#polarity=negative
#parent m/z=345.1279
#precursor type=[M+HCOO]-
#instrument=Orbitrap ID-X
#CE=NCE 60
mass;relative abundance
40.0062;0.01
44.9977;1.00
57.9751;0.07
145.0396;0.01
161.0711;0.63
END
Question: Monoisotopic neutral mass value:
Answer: 300.1296
Question: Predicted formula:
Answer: C17H20N2OS
Question: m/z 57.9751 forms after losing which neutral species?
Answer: C17H21NO3
Question: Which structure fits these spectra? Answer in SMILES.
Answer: COc1ccccc1CNC(=S)NCCc1ccccc1
